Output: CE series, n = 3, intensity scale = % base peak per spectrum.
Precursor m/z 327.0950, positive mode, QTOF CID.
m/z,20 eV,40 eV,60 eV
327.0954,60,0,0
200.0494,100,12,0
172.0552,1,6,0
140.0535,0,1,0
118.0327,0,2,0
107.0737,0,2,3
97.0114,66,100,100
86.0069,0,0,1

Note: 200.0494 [C7H10N3O2S+] is the top peak at low CE, replaced by 97.0114 [C5H5S+] once the energy is high.
{"adduct": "[M+H]+", "formula": "C13H18N4O2S2", "smiles": "COCCn1cnnc1SCC(=O)N(C)Cc1cccs1"}
